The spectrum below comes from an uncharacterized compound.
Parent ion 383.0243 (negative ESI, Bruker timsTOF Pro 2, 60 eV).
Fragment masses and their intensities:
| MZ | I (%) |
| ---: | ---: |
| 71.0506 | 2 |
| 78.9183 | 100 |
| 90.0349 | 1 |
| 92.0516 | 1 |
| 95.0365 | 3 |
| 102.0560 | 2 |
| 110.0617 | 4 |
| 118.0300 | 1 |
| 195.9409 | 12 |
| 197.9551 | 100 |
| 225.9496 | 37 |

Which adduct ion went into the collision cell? [M-H]-
Assigned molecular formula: C15H17BrN2O5
Molecule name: 2-[3-(7-bromo-3-oxo-3,4-dihydro-2H-1,4-benzoxazin-4-yl)-N-methylpropanamido]propanoic acid
Proposed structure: CC(C(=O)O)N(C)C(=O)CCN1C(=O)COc2cc(Br)ccc21
